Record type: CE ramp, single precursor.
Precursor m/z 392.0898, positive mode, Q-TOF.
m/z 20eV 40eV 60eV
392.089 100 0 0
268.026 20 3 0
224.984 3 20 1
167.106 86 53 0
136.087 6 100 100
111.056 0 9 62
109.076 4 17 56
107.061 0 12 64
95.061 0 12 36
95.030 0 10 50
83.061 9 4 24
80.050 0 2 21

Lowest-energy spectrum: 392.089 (C15H17F3N3O4S+) on top. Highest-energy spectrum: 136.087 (C7H10N3+) on top.
Q: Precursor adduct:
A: [M+H]+
Q: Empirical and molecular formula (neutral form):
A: C15H16F3N3O4S
Q: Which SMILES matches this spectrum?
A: Cn1cc(C2CN(S(=O)(=O)c3ccccc3OC(F)(F)F)CCO2)cn1
Q: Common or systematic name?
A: 2-(1-methyl-1H-pyrazol-4-yl)-4-[2-(trifluoromethoxy)benzenesulfonyl]morpholine
